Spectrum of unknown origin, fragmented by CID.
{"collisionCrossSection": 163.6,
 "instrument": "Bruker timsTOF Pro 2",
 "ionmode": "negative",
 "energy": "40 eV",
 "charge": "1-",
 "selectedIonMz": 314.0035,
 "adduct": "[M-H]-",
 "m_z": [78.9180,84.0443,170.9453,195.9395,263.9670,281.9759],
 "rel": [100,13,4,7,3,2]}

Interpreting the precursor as [M-H]- gives M = 314.0035 + 1.0073, i.e. 315.0108 Da.
Elemental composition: C12H14BrNO4, +0.5 ppm, RDBE 6.
Formulas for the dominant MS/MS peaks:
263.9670 C11H7BrNO2-, loss of CH6O2
195.9395 C7H3BrNO-, loss of C5H10O3
170.9453 C6H4BrO-, loss of C6H9NO3
84.0443 C4H6NO-, loss of C8H7BrO3
78.9180 Br-, loss of C12H13NO4; bromide
Here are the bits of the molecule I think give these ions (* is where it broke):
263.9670 *C(=O)CCCNC(=O)c1ccc(Br)cc1*
195.9395 *NC(=O)c1ccc(Br)cc1*
170.9453 *Oc1cc(Br)ccc1*
This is 4-[(4-bromo-2-methoxyphenyl)formamido]butanoic acid (C12H14BrNO4): COc1cc(Br)ccc1C(=O)NCCCC(=O)O
